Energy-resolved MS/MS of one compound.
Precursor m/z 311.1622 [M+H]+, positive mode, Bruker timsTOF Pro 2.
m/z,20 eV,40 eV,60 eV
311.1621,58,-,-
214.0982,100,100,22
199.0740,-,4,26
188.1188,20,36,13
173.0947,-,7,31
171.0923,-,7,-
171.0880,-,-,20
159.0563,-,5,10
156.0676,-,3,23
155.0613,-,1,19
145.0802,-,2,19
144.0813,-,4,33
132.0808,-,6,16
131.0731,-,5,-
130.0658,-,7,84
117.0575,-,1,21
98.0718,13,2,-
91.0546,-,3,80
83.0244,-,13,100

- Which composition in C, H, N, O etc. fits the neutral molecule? C16H18N6O
- Resolved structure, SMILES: Cc1ccccc1-c1cc(NC(=O)Nc2cnn(C)c2)n(C)n1
